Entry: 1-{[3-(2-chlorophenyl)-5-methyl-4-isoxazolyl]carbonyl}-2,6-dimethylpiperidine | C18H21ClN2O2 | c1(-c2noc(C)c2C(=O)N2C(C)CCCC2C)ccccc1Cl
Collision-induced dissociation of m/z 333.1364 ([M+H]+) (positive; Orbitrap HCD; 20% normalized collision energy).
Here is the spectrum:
333.136 : 1.000 C18H22ClN2O2+, 178.005 : 0.170 C9H5ClNO+, 220.016 : 0.140 C11H7ClNO2+
